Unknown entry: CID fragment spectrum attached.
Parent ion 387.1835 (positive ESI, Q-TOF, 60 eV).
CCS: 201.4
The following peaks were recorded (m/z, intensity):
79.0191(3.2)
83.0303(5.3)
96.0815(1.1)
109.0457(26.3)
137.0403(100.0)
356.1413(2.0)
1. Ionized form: [M+H]+
2. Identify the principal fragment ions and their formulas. 137.0403 C8H6FO+, 109.0457 C7H6F+
3. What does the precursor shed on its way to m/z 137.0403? C12H18N4O2
4. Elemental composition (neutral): C20H23FN4O3
5. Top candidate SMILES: CNC(=O)c1cc2n(n1)CC1(CCN(C(=O)c3cc(C)ccc3F)CC1)OC2
